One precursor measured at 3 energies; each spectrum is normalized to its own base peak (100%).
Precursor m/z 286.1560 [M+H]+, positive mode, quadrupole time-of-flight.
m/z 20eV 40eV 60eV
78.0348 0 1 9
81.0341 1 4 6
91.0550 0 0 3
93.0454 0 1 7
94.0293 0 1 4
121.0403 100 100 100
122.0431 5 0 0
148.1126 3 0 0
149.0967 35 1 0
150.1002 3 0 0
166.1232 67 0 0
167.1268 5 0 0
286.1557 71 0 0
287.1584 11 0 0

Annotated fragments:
166.1232 C10H16NO+, 149.0967 C10H13O+, 121.0403 C6H5N2O+
What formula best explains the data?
C16H19N3O2
What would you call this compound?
2-(furan-2-yl)-4-methyl-N-(pyridin-3-yl)piperidine-1-carboxamide
Inferred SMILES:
CC1CCN(C(=O)Nc2cccnc2)C(c2ccco2)C1
